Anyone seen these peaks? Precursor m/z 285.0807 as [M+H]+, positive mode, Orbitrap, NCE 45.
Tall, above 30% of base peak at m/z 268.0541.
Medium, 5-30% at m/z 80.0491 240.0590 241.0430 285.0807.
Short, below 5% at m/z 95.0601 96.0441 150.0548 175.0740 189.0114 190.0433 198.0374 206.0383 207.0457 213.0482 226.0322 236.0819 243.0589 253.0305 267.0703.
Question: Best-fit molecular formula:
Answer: C14H12N4OS
Question: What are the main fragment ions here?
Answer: 268.0541 C14H10N3OS+; 240.0590 C13H10N3S+; 80.0491 C5H6N+
Question: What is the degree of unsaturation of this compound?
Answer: 11
Question: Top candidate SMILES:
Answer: [nH]1c(N)nc(=O)c2c(Sc3ccncc3)c(C)ccc12
Question: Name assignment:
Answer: Nolatrexed
